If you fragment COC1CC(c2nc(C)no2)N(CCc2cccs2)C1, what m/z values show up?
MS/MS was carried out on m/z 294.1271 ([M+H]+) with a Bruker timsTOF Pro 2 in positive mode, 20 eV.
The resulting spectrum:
peak_list = {210.0953: (100.0, "C11H16NOS+"), 111.0264: (8.4, "C6H7S+"), 196.1085: (8.0, "C9H14N3O2+"), 178.0689: (4.9, "C10H12NS+"), 294.1282: (2.7, "C14H20N3O2S+")}
